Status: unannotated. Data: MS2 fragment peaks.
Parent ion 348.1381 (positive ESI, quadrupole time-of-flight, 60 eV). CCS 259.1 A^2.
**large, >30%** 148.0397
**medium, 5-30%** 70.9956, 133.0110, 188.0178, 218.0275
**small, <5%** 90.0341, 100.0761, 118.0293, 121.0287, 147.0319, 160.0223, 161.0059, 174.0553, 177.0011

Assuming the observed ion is [M+H]+, M is 348.1381 - 1.0073 = 347.1308 Da.
10 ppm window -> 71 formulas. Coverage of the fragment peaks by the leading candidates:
C10H21N9OS2 -0.6 ppm, 92%
C17H21N3O3S +1.3 ppm, 100%
C12H22ClN7OS +3.8 ppm, 93%
C11H22N7O2PS +4.3 ppm, 97%
Assigned: C17H21N3O3S; ppm error +1.3; rings + double bonds 9.
What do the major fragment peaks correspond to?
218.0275 C11H8NO2S+, loss of C6H14N2O
188.0178 C10H6NOS+, loss of C7H16N2O2
121.0287 C7H5O2+, loss of C10H17N3OS
Rough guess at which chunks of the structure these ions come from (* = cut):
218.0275 *Cc1csc(-c2ccc3c(c2)OCO3)n1
121.0287 *c1ccc2c(c1)OCO2
This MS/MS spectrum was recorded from C1C(CNCc2csc(-c3ccc4c(c3)OCO4)n2)OCCN1C, which has the formula C17H21N3O3S.
